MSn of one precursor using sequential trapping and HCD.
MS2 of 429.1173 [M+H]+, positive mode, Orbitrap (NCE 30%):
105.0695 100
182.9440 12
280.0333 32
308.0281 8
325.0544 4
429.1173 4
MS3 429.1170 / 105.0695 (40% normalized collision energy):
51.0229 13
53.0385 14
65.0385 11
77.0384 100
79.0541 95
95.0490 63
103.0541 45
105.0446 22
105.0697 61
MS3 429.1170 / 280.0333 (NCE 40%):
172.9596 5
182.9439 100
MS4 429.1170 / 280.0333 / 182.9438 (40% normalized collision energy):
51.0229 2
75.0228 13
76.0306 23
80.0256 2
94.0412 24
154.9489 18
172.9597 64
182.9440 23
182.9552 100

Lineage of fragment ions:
C22H26BrN2O2+, minus C14H17BrN2O2 gives C8H9+
C22H26BrN2O2+, minus C9H11NO gives C13H15BrNO+, minus C6H11N gives C7H4BrO+
Assigned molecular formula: C22H25BrN2O2
Suggested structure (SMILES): Cc1ccc(CNC(=O)C2(C)CCCN(C(=O)c3cccc(Br)c3)C2)cc1
